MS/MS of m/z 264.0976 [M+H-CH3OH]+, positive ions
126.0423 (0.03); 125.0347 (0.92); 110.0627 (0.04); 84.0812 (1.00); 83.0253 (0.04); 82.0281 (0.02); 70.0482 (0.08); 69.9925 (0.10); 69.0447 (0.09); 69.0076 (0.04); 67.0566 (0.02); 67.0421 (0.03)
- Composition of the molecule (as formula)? C13H17N3O5
- The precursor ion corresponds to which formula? C12H14N3O4+
- Assign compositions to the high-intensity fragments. 126.0423 C5H6N2O2+; 125.0347 C5H5N2O2+; 84.0812 C5H10N+; 83.0253 C3H3N2O+; 69.9925 C2NO2+; 69.0447 C3H5N2+; 69.0076 C2HN2O+
- Can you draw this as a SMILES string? COC(=O)C1CCCCN1C(=O)C(=O)Nc1cc(C)on1
- Known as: methyl 1-{[(5-methyl-1,2-oxazol-3-yl)carbamoyl]carbonyl}piperidine-2-carboxylate
- MS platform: Bruker timsTOF Pro 2
- Energy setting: 40 eV
- Collision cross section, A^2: 152.6
